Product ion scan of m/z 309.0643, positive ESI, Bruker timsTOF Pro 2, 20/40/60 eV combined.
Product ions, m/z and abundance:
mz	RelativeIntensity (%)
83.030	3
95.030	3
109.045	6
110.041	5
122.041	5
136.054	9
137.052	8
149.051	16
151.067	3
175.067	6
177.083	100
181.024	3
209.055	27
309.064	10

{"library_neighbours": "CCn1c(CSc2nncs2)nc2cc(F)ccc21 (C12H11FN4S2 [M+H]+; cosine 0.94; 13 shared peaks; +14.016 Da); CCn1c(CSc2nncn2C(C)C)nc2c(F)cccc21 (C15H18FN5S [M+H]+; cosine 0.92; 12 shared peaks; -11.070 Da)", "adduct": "[M+H]+", "candidate_formulas": "C13H13FN4S2 (+1.5 ppm), C10H20ClF2O2PS (-2.6 ppm), C13H18Cl2O4 (-3.9 ppm); 78 CHNOPSFCl formulas within 10 ppm", "formula": "C13H13FN4S2", "smiles": "CCn1c(CSc2nnc(C)s2)nc2cc(F)ccc21"}
